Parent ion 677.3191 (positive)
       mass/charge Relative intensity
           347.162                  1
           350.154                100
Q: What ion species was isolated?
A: [2M+Na]+
Q: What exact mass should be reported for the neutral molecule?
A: 327.1646
Q: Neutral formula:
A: C17H23F2NO3
Q: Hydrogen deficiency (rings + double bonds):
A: 6
Q: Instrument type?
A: Bruker timsTOF Pro 2
Q: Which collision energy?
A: 40 eV
Q: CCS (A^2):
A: 251.5
